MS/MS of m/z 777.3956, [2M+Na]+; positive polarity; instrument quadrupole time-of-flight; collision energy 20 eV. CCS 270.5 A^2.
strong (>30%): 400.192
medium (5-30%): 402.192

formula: C21H31NO3S
precursor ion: C42H62N2NaO6S2+
rdbe: 7
